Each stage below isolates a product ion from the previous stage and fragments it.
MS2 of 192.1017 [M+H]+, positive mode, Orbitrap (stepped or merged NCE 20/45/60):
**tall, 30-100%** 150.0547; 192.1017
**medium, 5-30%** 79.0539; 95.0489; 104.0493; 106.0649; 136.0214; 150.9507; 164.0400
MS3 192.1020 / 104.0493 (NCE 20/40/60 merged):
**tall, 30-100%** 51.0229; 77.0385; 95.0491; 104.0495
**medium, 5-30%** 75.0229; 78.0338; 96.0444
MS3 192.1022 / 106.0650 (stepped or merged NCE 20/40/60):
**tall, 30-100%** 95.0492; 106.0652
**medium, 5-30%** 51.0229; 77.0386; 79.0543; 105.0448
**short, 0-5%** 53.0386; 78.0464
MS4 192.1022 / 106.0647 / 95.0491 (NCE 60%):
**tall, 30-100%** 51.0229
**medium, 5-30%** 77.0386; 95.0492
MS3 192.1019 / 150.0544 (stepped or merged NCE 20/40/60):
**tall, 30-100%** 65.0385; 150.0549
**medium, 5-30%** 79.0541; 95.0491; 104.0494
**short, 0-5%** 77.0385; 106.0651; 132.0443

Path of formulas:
C11H14NO2+, minus C4H8O2 gives C7H6N+
C11H14NO2+, minus C4H6O2 gives C7H8N+
C11H14NO2+, minus C3H6 gives C8H8NO2+
What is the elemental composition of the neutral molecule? C11H13NO2
Which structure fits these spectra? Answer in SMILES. O=C(O)c1cccc(N2CCCC2)c1
